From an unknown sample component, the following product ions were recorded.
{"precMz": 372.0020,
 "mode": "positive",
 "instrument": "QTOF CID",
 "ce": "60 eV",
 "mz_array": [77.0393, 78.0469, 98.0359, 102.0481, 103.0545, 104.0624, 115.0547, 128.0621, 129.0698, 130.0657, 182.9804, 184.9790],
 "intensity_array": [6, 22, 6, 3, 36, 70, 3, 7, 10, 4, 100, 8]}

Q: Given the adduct [M+H]+, what is the neutral mass? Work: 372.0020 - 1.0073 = 370.9947 Da.
The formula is C13H14BrN3O3S (+2.2 ppm, RDBE 8).
Identify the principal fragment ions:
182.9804 C8H8Br+, loss of C5H7N3O3S
104.0624 C8H8+, loss of C5H7BrN3O3S
103.0545 C8H7+, loss of C5H8BrN3O3S
98.0359 C3H4N3O+, loss of C10H11BrO2S
77.0393 C6H5+, loss of C7H10BrN3O3S; phenyl
Substructures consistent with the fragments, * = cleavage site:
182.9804 *Cc1ccc(Br)cc1C
104.0624 *Cc1ccc(*)cc1C
103.0545 *Cc1ccc(*)cc1C
98.0359 *Cn1c(*)n[nH]c1=O
ID: c1(CS(=O)(=O)c2n[nH]c(=O)n2CC=C)ccc(Br)cc1C  FORMULA: C13H14BrN3O3S
